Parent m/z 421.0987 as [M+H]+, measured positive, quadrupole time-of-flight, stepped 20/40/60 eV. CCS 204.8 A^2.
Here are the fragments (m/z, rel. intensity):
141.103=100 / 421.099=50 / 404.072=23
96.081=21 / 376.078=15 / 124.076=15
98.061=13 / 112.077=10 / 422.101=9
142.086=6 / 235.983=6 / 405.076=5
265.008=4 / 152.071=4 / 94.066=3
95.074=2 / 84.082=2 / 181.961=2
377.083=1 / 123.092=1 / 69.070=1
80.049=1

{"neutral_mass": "420.0909", "precursor_ion": "C17H22BrN6O2+", "fragments": "404.072 C17H19BrN5O2+; 376.078 C16H19BrN5O+; 141.103 C7H13N2O+; 124.076 C7H10NO+; 96.081 C6H10N+", "neutral_losses": "H3N (ammonia) to 404.072; CH3NO (formamide (or NH3 + CO)) to 376.078", "formula": "C17H21BrN6O2", "rdbe": "10", "groups": "amide; tertiary amine; benzene ring; piperidine; aryl bromide", "smiles": "NC(=O)C1CCN(CC(=O)NCc2nc(-c3ccc(Br)cc3)n[nH]2)CC1"}
